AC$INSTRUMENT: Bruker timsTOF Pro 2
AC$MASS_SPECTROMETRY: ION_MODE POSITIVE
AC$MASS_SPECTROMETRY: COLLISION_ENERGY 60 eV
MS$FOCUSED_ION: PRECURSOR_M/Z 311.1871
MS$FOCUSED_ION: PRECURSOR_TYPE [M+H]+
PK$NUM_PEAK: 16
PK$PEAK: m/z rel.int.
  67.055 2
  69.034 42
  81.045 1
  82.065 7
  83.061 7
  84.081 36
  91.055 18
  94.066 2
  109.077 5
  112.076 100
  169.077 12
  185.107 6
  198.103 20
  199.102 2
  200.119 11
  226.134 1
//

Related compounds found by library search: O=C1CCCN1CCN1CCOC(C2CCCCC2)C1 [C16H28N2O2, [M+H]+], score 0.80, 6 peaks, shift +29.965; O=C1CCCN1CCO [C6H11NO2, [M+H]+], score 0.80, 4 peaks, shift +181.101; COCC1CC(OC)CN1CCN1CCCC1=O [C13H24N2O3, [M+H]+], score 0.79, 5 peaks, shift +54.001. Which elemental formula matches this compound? C18H22N4O. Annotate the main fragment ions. 200.119 C12H14N3+, 198.103 C12H12N3+, 169.077 C11H9N2+, 112.076 C6H10NO+, 91.055 C7H7+, 84.081 C5H10N+, 83.061 C4H7N2+, 69.034 C4H5O+. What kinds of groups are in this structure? lactam, benzene ring, pyrimidine. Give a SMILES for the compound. CN(CCN1CCCC1=O)c1ccnc(Cc2ccccc2)n1.
